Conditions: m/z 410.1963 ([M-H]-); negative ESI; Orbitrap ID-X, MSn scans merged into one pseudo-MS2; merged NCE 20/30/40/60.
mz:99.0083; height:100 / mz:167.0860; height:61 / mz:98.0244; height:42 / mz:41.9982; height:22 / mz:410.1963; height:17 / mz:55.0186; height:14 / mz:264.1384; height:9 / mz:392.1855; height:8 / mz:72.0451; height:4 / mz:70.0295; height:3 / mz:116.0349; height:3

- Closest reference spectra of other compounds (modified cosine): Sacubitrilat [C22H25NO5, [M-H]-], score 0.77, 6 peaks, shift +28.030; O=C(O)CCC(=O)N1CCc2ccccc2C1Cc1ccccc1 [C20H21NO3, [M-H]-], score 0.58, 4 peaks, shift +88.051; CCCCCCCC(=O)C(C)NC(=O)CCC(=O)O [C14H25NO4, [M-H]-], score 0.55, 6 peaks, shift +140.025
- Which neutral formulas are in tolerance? C19H29F4NO4 (+0.7 ppm), C18H38NO3PS2 (+1.2 ppm), C24H29NO5 (-2.4 ppm), C20H25F4N5 (-2.5 ppm), C20H25N7O3 (+4.1 ppm); 41 CHNOPSFCl formulas within 5 ppm
- Write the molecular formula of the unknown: C24H29NO5
- Annotated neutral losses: H2O (water) to 392.1855
- Identify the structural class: Benzene and substituted derivatives / Biphenyls and derivatives
- Present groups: carboxylic acid; ester; amide; benzene ring
- SMILES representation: CCOC(=O)C(C)CC(Cc1ccc(-c2ccccc2)cc1)NC(=O)CCC(=O)O
- Proper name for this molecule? Sacubitril
